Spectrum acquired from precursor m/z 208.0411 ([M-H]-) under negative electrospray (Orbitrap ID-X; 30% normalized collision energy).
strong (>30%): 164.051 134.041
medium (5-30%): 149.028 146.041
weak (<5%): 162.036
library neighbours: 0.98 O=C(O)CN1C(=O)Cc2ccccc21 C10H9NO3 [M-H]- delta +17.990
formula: C10H8FNO3
fragments: 164.051 C9H7FNO-; 149.028 C8H4FNO-; 146.041 C9H5FN-; 134.041 C8H5FN-
rdbe: 7
groups: carboxylic acid, lactam, benzene ring, aryl fluoride
smiles: O=C(O)CN1C(=O)Cc2cc(F)ccc21
